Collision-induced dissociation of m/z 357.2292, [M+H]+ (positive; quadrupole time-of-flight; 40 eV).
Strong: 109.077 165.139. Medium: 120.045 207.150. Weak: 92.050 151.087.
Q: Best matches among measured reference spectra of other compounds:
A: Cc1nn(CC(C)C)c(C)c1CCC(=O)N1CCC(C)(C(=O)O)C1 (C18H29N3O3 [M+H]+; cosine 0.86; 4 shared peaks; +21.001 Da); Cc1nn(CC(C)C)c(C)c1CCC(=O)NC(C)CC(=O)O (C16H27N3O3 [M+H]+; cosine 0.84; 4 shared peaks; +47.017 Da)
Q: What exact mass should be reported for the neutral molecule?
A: 356.2212
Q: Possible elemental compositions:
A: C20H28N4O2 (+2.0 ppm), C12H33ClN8S (-5.1 ppm), C15H26F2N8 (-8.2 ppm); 35 CHNOPSFCl formulas within 10 ppm
Q: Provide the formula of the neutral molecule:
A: C20H28N4O2
Q: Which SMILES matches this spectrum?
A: c1(C(=O)NC)ccccc1NC(=O)CCc1c(C)nn(CC(C)C)c1C
